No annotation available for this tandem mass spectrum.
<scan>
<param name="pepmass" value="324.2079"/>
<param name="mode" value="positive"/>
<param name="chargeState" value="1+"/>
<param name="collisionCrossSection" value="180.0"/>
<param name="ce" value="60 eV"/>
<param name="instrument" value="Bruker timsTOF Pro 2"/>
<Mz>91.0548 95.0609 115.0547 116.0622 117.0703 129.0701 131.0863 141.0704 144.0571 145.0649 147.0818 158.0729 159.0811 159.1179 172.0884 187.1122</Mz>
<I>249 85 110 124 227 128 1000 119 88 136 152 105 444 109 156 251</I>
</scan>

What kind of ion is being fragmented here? [M+H]+. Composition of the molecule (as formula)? C20H25N3O. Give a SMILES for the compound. c1cn2c(n1)CCC(NC1CCCOc3cc4c(cc31)CCC4)C2.
